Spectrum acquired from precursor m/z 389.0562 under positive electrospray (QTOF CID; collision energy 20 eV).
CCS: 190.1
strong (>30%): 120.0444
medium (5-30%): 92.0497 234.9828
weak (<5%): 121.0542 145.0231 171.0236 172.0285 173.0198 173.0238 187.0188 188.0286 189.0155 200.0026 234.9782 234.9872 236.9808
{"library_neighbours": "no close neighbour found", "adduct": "[M+NH4]+", "neutral_mass": "371.0230", "candidate_formulas": "C13H10FN3O7S (+0.1 ppm), C14H9ClF3N5S (+1.2 ppm), C15H14ClNO6S (-1.8 ppm), C16H9N3O6S (+3.1 ppm), C12H15ClFNO7S (-4.9 ppm); 159 CHNOPSFCl formulas within 10 ppm", "formula": "C15H14ClNO6S", "smiles": "COc1cc(S(=O)(=O)Nc2cccc(C(=O)O)c2)c(OC)cc1Cl", "name": "3-(4-chloro-2,5-dimethoxybenzenesulfonamido)benzoic acid"}
